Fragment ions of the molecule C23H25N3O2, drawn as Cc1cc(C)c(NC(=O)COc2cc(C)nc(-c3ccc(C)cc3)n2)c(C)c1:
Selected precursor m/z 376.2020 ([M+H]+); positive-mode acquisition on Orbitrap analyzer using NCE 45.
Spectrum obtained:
big peaks (>30%): [201.1022 [C12H13N2O+]]
mid-size peaks (5-30%): [84.0440 109.0757 [C6H9N2+] 148.1118 [C10H14N+] 161.0832 [C10H11NO+] 176.1069 [C11H14NO+]]
small peaks (<5%): [213.1026 [C13H13N2O+]]
